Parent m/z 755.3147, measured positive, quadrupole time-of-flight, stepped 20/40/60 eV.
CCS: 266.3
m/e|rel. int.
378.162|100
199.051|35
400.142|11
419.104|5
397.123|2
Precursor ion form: [2M+H]+
Based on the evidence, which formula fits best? C22H20FN3O2
